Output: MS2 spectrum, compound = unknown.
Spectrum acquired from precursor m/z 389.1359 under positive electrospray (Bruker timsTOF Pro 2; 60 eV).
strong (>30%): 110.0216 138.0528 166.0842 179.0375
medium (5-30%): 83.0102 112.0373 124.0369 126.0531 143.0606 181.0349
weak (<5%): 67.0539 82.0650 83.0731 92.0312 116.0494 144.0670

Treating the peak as [M+H]+ leaves a neutral of 389.1359 - 1.0073 = 388.1286 Da.
Formula: C17H20ClF3N4O, +2.2 ppm, RDBE 8 (one of 146 candidates at 10 ppm).
The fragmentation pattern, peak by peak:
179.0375 C9H8ClN2+, loss of C8H13F3N2O
166.0842 C7H11F3N+, loss of C10H10ClN3O
138.0528 C5H7F3N+, loss of C12H14ClN3O
112.0373 C3H5F3N+, loss of C14H16ClN3O
110.0216 C3H3F3N+, loss of C14H18ClN3O
Structural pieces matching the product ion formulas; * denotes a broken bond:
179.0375 *Cc1nc2cccc(Cl)c2n1C
166.0842 *C1CCCN(CC(F)(F)F)C1
So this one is N-[(7-chloro-1-methyl-1H-1,3-benzodiazol-2-yl)methyl]-1-(2,2,2-trifluoroethyl)piperidine-3-carboxamide, C17H20ClF3N4O, with SMILES Cn1c(CNC(=O)C2CCCN(CC(F)(F)F)C2)nc2cccc(Cl)c21.
